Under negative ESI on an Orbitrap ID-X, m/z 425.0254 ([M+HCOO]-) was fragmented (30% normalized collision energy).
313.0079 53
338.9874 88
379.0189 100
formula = C18H13BrN4O
fragments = 379.0189 C18H12BrN4O-, 338.9874 C15H8BrN4O-, 313.0079 C14H10BrN4-
class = Diazanaphthalenes / Benzodiazines
smiles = c1nc(Nc2cccc(Br)c2)c2cc(NC(=O)C#CC)ccc2n1
